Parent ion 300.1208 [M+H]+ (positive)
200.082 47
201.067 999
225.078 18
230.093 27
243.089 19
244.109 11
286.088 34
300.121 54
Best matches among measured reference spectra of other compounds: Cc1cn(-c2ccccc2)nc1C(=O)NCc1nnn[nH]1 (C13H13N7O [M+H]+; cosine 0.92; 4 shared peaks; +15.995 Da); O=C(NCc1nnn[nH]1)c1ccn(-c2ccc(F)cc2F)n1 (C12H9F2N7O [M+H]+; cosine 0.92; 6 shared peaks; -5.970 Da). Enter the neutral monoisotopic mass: 299.1131. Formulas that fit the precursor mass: C13H13N7O2 (+1.5 ppm), C9H21N3O6S (-5.3 ppm), C12H17N3O6 (+6.0 ppm), C10H19F2N3O3S (+6.7 ppm), C21H14FN (+8.3 ppm); 34 CHNOPSFCl formulas within 10 ppm. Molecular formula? C13H13N7O2. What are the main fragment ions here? 201.067 C11H9N2O2+, 200.082 C11H10N3O+. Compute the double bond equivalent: 11. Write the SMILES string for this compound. COc1ccc(-n2ccc(C(=O)NCc3nnn[nH]3)n2)cc1. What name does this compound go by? 1-(4-methoxyphenyl)-N-[(1H-1,2,3,4-tetrazol-5-yl)methyl]-1H-pyrazole-3-carboxamide. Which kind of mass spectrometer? Bruker timsTOF Pro 2. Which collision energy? 20 eV. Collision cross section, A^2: 173.8.
